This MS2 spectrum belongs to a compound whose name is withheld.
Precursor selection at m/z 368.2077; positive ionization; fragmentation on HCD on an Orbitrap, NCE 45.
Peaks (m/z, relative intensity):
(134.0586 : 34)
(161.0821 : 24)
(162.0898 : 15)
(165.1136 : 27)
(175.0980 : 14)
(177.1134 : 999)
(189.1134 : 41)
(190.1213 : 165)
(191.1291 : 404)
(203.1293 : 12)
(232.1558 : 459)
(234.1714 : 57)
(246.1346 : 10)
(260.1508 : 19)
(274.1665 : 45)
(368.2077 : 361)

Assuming [M+H]+, what neutral mass results? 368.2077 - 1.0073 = 367.2004 Da.
18 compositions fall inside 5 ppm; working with C20H25N5O2 (-1.1 ppm; RDBE 11).
Fragments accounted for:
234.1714 C12H20N5+, loss of C8H6O2
232.1558 C12H18N5+, loss of C8H8O2
191.1291 C10H15N4+, loss of C10H11NO2
190.1213 C10H14N4+, loss of C10H12NO2
177.1134 C9H13N4+, loss of C11H13NO2
Bond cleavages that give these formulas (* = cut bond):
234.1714 *N1CCN(C2=CC3=NC(CC)CN3C=N2)CC1
232.1558 *N1CCN(C2=CC3=NC(CC)CN3C=N2)CC1
Answer: 1-(4-{2-ETHYL-2H,3H-IMIDAZO[1,2-C]PYRIMIDIN-7-YL}PIPERAZIN-1-YL)-2-PHENOXYETHAN-1-ONE; C20H25N5O2; CCC1CN2C=NC(N3CCN(C(=O)COc4ccccc4)CC3)=CC2=N1
